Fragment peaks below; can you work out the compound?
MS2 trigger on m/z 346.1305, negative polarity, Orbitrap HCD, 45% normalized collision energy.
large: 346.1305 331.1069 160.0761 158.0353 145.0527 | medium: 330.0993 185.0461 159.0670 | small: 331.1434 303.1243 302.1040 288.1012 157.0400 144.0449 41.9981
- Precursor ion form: [M-H]-
- What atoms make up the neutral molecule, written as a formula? C19H17N5O2
- Proposed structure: CC1(C)C(=O)Nc2ccc(C(=O)Nc3ccc(-n4cnnc4)cc3)cc21
